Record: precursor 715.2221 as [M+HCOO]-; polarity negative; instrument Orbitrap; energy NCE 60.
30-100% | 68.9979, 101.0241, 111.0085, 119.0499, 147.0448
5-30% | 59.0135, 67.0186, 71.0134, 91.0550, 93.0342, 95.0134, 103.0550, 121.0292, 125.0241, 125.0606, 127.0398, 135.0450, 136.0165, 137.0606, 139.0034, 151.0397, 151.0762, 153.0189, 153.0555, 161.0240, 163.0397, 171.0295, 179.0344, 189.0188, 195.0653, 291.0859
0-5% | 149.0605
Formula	C34H38O14
Smiles	O=C(CC1C(C(=O)OC)=COC(OC2OC(CO)C(O)C(O)C2O)C1=CCOC(=O)C=Cc1ccccc1)OCCc1ccc(O)cc1
